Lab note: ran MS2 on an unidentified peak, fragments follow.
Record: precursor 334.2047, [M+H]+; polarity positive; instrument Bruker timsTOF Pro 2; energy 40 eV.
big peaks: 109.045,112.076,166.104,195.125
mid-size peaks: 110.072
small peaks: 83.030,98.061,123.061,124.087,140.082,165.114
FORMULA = C17H24FN5O
SMILES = CN(CCN1CCOC(c2nncn2C)C1)Cc1ccc(F)cc1
